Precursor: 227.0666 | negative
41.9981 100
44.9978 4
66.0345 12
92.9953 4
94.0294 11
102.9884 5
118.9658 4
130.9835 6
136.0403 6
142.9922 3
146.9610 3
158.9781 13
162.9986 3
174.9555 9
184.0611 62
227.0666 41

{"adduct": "[M-H]-", "neutral_mass": "228.0746", "candidate_formulas": "C10H13FN2OS (+2.7 ppm), C9H12N2O5 (-3.3 ppm), C9H15ClF2O2 (+4.4 ppm); 7 CHNOPSFCl formulas within 5 ppm", "formula": "C9H12N2O5", "fragments": "184.0611 C8H10NO4-, 136.0403 C7H6NO2-, 41.9981 CNO-", "smiles": "O=c1ccn(C2CC(O)C(CO)O2)c(=O)[nH]1", "name": "2'-DEOXYURIDINE", "reported_from": "Homo sapiens, Escherichia coli", "instrument": "Orbitrap ID-X", "collision_energy": "stepped or merged NCE 15/20/60"}
